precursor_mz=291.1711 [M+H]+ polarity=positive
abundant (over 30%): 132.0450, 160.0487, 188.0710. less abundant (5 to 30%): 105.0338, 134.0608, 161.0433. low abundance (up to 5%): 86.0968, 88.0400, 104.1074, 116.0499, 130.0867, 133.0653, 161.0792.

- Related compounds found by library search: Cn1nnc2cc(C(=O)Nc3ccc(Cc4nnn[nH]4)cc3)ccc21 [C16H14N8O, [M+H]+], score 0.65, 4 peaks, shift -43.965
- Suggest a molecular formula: C16H22N2O3
- Assign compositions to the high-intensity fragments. 188.0710 C11H10NO2+; 134.0608 C8H8NO+; 132.0450 C8H6NO+; 88.0400 C3H6NO2+
- Functional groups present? amide, alcohol, benzene ring, indole
- Give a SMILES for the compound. CCCN(CCO)C(=O)c1cc2ccc(OCC)cc2[nH]1
- Instrument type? Bruker timsTOF Pro 2
- Collision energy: 40 eV
- Collision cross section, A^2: 172.8
